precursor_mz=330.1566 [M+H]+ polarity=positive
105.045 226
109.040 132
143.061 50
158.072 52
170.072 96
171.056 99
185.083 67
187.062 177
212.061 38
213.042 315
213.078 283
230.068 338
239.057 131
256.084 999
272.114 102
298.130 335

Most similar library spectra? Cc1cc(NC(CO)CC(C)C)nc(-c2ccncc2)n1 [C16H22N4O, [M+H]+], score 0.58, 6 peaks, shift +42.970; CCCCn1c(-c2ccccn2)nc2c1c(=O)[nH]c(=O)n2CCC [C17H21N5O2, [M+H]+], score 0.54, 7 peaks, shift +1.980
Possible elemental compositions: C16H19N5O3 (+1.6 ppm), C12H24FNO8 (+2.2 ppm), C11H17F2N9O (-9.4 ppm); 40 CHNOPSFCl formulas within 10 ppm
Which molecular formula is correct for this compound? C16H19N5O3
Label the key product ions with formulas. 298.130 C15H16N5O2+; 256.084 C12H10N5O2+; 230.068 C10H8N5O2+; 213.042 C10H5N4O2+; 187.062 C9H7N4O+
What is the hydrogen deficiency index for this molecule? 10
Structure, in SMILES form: CCCn1c(=O)[nH]c(=O)c2c1nc(-c1ccccn1)n2CCOC
Substance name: 7-(2-methoxyethyl)-3-propyl-8-(pyridin-2-yl)-2,3,6,7-tetrahydro-1H-purine-2,6-dione
Instrument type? Bruker timsTOF Pro 2
Energy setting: 40 eV
CCS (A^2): 178.1
